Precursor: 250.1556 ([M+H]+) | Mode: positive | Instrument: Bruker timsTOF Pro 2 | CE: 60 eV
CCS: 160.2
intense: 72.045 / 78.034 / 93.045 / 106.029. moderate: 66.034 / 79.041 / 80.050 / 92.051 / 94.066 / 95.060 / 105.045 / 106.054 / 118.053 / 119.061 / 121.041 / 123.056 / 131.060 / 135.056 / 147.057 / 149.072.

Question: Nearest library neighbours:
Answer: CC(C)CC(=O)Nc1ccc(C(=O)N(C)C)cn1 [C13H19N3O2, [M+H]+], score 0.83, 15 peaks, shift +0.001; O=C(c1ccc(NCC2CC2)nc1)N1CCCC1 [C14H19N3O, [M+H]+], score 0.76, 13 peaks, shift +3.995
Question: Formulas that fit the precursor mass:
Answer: C10H20FN3O3 (-2.2 ppm), C13H19N3O2 (+2.4 ppm), C8H20ClN7 (+5.8 ppm); 5 CHNOPSFCl formulas within 10 ppm
Question: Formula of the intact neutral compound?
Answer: C13H19N3O2
Question: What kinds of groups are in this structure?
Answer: amide, pyridine
Question: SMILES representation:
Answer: C1CCC(CNc2ccc(C(=O)N(C)C)cn2)O1
Question: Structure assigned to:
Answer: N,N-dimethyl-6-({[(2R)-oxolan-2-yl]methyl}amino)pyridine-3-carboxamide
